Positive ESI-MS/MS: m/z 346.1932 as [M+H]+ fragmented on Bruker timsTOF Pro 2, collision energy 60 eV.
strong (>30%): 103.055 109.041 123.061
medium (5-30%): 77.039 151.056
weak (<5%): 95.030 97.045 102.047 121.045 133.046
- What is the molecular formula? C19H24FN3O2
- SMILES: c1c(C)nn(C(CC)CC)c1C(=O)NC1CCOc2ccc(F)cc21
- Exam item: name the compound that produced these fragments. N-(6-fluoro-3,4-dihydro-2H-1-benzopyran-4-yl)-3-methyl-1-(pentan-3-yl)-1H-pyrazole-5-carboxamide
